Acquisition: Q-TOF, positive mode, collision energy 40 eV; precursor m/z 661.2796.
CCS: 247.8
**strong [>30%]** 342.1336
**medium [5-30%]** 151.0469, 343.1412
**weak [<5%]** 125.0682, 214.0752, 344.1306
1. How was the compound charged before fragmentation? [2M+Na]+
2. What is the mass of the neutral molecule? 319.1445
3. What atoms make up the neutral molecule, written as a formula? C15H18FN5O2
4. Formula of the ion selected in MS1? C30H36F2N10NaO4+
5. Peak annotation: 342.1336 C15H18FN5NaO2+; 214.0752 C10H10FN3Na+
6. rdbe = 9
7. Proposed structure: C(CNC(=O)Nc1ccnn1Cc1ccccc1F)NC(C)=O
